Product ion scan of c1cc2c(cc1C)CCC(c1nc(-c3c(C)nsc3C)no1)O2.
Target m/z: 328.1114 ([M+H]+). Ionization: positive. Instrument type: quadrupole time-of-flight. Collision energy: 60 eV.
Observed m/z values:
91.0550,310 "C7H7+"
95.0608,127
110.0716,200
112.0221,224 "C5H6NS+"
113.0184,300
117.0706,190 "C9H9+"
119.0862,261 "C9H11+"
120.0567,315
121.0643,678 "C8H9O+"
125.0174,224
127.0331,436
132.0574,167
137.0177,817
139.0336,453
152.0284,416 "C6H6N3S+"
153.0360,574
154.0440,999 "C6H8N3S+"
155.0281,383
190.0444,258 "C9H8N3S+"
208.0548,293 "C9H10N3OS+"
